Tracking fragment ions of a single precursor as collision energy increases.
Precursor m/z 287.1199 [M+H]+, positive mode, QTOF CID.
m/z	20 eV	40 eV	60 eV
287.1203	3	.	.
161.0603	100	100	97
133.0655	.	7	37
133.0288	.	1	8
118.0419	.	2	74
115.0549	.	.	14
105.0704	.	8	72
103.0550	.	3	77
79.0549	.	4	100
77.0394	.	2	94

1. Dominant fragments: 161.0603 C10H9O2+; 105.0704 C8H9+
2. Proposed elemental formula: C16H15FN2O2
3. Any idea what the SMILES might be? CC1COc2ccc(C(=O)NCc3ncccc3F)cc21
